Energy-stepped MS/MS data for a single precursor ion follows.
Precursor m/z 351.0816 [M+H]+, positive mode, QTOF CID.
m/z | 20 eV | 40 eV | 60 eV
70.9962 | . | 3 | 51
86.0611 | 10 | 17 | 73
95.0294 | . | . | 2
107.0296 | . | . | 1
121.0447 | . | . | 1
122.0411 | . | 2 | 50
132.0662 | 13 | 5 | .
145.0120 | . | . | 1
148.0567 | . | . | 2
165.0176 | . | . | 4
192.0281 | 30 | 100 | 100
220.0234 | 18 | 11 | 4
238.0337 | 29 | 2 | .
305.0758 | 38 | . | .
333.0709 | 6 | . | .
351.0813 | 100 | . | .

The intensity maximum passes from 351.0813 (C16H16FN2O4S+) at low energy to 192.0281 (C10H7FNS+) at high energy.
Q: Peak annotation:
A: 305.0758 C15H14FN2O2S+; 220.0234 C11H7FNOS+; 192.0281 C10H7FNS+; 132.0662 C5H10NO3+; 86.0611 C4H8NO+
Q: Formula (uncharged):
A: C16H15FN2O4S
Q: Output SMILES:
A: C1CN(C(=O)Cc2csc(-c3cccc(F)c3)n2)C(C(=O)O)CO1
